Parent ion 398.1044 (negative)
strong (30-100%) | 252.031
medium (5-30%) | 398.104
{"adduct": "[M-H]-", "formula": "C19H20F3NO3S", "smiles": "CC(NS(=O)(=O)CCc1ccc2c(c1)CCO2)c1cccc(C(F)(F)F)c1", "name": "2-(2,3-dihydro-1-benzofuran-5-yl)-N-{1-[3-(trifluoromethyl)phenyl]ethyl}ethane-1-sulfonamide", "instrument": "Bruker timsTOF Pro 2", "collision_energy": "20 eV", "ccs": "199.3"}
